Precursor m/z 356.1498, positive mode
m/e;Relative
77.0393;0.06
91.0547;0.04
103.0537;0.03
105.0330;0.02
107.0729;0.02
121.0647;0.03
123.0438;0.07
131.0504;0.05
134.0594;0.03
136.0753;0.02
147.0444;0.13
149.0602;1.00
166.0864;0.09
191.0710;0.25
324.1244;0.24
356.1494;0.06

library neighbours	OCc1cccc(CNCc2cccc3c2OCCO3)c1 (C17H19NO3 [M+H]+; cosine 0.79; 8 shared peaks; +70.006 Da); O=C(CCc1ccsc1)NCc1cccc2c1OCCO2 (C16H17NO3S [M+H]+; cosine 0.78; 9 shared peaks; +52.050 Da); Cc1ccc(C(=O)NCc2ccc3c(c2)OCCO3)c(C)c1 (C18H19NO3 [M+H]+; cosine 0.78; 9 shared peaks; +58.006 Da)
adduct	[M+H]+
formula	C20H21NO5
precursor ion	C20H22NO5+
diagnostic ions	91.0547 = benzyl/tropylium; 77.0393 = phenyl
rdbe	11
smiles	COC(=O)c1ccc(C)c(NC(=O)CCc2ccc3c(c2)OCCO3)c1
instrument	Bruker timsTOF Pro 2
collision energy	stepped 20/40/60 eV
ccs	190.5
